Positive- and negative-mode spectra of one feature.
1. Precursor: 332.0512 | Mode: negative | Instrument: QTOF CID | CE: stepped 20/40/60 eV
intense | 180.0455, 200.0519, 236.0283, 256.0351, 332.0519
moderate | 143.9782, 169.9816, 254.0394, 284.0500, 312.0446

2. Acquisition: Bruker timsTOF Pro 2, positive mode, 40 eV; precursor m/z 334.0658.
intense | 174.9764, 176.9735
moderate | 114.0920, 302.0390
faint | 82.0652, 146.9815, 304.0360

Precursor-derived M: 333.0585 from 332.0512 as [M-H]-, 333.0585 from 334.0658 as [M+H]+.
Q: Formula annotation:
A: C14H14ClF2NO4
Q: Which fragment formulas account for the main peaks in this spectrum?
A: from the [M+H]+ precursor, 302.0390 C13H11ClF2NO3+; 174.9764 C7H2ClF2O+; 146.9815 C6H2ClF2+; 114.0920 C6H12NO+; 82.0652 C5H8N+
Q: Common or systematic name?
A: 1-(3-chloro-2,4-difluorobenzoyl)-2-(methoxymethyl)pyrrolidine-2-carboxylic acid
Q: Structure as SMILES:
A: COCC1(C(=O)O)CCCN1C(=O)c1ccc(F)c(Cl)c1F
